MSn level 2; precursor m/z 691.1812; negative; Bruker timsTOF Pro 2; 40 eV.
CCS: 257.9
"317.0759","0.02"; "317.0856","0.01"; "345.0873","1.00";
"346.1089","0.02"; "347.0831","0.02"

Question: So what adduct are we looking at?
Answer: [2M-H]-
Question: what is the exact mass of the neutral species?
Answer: 346.0945
Question: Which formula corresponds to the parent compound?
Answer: C15H15ClN6O2
Question: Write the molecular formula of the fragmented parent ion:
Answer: C30H29Cl2N12O4-
Question: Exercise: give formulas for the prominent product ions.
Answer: 345.0873 C15H14ClN6O2-
